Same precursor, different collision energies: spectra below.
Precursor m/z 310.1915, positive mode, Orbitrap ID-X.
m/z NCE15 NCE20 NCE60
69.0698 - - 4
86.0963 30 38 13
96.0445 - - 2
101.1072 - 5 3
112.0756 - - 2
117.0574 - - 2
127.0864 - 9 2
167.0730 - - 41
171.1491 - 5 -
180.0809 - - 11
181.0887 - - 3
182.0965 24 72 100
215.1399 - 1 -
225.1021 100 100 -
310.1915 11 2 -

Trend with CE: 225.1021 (C14H13N2O+) dominant early, 182.0965 (C13H12N+) dominant late.
{"adduct": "[M+H]+", "formula": "C19H23N3O", "smiles": "O=C(NC(Cc1ccccn1)c1ccccc1)N1CCCCC1"}
